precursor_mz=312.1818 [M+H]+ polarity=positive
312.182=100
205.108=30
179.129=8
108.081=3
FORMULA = C17H21N5O
SMILES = Cc1cccc(NC(=O)Nc2cc(N3CCCCC3)ncn2)c1
INSTRUMENT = Orbitrap ID-X
COLLISION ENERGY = NCE 20%
